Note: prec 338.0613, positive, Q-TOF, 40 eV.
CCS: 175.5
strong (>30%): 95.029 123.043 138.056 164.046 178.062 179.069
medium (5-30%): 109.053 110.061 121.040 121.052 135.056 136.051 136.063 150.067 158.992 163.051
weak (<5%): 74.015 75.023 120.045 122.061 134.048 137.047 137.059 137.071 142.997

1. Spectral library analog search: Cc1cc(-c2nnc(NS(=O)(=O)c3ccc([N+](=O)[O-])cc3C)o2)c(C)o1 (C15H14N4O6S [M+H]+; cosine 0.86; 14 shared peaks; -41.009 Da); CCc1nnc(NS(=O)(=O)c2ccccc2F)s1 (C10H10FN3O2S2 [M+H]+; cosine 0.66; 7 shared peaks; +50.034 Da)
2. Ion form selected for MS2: [M+H]+
3. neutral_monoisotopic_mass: 337.0533
4. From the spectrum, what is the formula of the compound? C14H12FN3O4S
5. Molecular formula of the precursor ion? C14H13FN3O4S+
6. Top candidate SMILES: Cc1cc(-c2nnc(NS(=O)(=O)c3ccc(F)cc3)o2)c(C)o1
